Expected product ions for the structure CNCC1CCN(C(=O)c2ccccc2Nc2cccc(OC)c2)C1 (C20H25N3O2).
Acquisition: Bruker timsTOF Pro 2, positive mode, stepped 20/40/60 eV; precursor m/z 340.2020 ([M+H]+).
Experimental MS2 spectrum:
+++ (>30%): [226.0868 [C14H12NO2+]	183.0684 [C12H9NO+]]
++ (5-30%): [340.2026 [C20H26N3O2+]	211.0630 [C13H9NO2+]	115.1234 [C6H15N2+]]
+ (<5%): [154.0658 [C11H8N+]]
Collision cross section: 174.1
